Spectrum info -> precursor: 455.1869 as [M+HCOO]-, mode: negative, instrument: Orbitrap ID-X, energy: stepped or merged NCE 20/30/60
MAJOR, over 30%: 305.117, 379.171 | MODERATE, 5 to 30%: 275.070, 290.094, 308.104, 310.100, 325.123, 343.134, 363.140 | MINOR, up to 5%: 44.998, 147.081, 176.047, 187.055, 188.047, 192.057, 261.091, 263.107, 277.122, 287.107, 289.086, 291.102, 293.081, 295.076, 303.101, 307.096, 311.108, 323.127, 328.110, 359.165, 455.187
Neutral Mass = 410.1905
Formula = C22H28F2O5
Rdbe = 8
Class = Hydroxysteroids
Smiles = CC1CC2C3CC(F)C4=CC(=O)C=CC4(C)C3(F)C(O)CC2(C)C1(O)C(=O)CO
